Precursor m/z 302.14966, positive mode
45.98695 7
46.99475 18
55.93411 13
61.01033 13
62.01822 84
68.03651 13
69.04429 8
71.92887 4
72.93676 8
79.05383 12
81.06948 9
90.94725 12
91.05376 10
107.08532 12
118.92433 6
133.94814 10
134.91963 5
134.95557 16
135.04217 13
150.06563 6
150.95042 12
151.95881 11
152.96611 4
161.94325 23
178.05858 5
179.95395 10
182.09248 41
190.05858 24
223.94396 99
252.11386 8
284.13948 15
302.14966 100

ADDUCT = [M+H]+
NEUTRAL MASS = 301.1426
CANDIDATE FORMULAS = C14H21F2N3S (-0.1 ppm), C16H19N3O3 (-0.9 ppm), C13H23ClF3NO (+1.2 ppm), C8H21ClFN7O2 (-1.8 ppm), C11H19F4N3O2 (+3.5 ppm); 16 CHNOPSFCl formulas within 5 ppm
FORMULA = C16H19N3O3
SMILES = O=C(c1cc(-c2ccoc2)n[nH]1)N1CC(C2CCOCC2)C1
INSTRUMENT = Orbitrap ID-X
COLLISION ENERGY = stepped or merged NCE 20/30/60
